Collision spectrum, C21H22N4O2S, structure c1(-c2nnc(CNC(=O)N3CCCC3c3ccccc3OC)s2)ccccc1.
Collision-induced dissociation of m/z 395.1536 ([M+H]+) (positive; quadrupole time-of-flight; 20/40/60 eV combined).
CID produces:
high, above 30% of base peak at m/z 121.0110 121.0652 [C8H9O+] 161.0967 [C11H13O+] 163.0330 [C8H7N2S+] 175.0331 [C9H7N2S+] 178.1232 [C11H16NO+] 192.0597 [C9H10N3S+] 204.1023 [C12H14NO2+].
